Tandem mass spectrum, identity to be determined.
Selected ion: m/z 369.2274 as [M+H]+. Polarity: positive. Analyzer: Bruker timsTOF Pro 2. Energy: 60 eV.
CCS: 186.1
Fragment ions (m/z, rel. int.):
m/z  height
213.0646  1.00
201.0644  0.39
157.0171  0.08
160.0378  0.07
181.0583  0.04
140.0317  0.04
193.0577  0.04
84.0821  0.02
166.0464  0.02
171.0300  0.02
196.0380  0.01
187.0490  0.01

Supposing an [M+H]+ ion, M works out to 369.2274 - 1.0073 = 368.2201 Da.
Note: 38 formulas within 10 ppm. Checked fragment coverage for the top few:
C14H33FN6S2 +2.5 ppm, 90%
C14H33N4O5P +3.4 ppm, 91%
C19H27F3N4 +3.6 ppm, 93%
C13H29FN6O5 +4.8 ppm, 91%
Note: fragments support C19H27F3N4 best. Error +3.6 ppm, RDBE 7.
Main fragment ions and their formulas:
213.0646 C10H8F3N2+, loss of C9H20N2
201.0644 C9H8F3N2+, loss of C10H20N2
193.0577 C10H7F2N2+, loss of C9H21FN2
181.0583 C9H7F2N2+, loss of C10H21FN2
With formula C19H27F3N4, the structure that explains the spectrum is C1C(NCc2nc3cc(C(F)(F)F)ccc3n2C)CC(C)(C)NC1(C)C.
